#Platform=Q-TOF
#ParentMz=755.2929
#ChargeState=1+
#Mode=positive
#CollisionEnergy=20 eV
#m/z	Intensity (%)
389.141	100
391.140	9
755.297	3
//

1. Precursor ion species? [2M+Na]+
2. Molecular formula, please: C20H22N4OS
